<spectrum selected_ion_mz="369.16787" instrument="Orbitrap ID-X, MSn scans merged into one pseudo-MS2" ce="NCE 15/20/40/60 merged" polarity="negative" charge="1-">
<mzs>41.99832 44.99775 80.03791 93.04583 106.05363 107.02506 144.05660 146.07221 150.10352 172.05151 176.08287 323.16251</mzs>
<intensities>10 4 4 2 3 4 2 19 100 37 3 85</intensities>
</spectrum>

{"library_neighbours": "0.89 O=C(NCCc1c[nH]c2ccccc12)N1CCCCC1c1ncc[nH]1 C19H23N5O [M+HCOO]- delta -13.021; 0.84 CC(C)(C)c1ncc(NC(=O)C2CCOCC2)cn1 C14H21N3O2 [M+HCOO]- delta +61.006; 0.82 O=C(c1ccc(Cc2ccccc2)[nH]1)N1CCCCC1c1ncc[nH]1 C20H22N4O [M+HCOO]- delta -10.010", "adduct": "[M+HCOO]-", "neutral_mass": "324.1699", "candidate_formulas": "C13H25FN2O6 (0.0 ppm), C17H20N6O (-0.6 ppm), C9H24N8O3S (+1.4 ppm), C16H33ClS2 (-4.8 ppm); 19 CHNOPSFCl formulas within 5 ppm", "formula": "C17H20N6O", "fragments": "323.16251 C17H19N6O-, 172.05151 C9H6N3O-, 150.10352 C8H12N3-, 146.07221 C8H8N3-, 41.99832 CNO-", "smiles": "Cc1cc(NC(=O)N2CCCC(c3cn[nH]c3)C2)cn2ccnc12"}
